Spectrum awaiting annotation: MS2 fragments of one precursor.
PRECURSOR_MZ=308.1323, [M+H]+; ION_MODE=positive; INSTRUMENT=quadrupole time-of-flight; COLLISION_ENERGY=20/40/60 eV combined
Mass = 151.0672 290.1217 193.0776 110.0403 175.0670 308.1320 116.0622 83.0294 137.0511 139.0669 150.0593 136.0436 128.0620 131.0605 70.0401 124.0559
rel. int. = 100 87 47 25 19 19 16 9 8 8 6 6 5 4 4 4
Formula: C14H15F2N5O
Smiles: O=C1CCN(Cc2ncnn2CCF)c2ccc(F)cc2N1
Name: 8-fluoro-5-{[1-(2-fluoroethyl)-1H-1,2,4-triazol-5-yl]methyl}-2,3,4,5-tetrahydro-1H-1,5-benzodiazepin-2-one
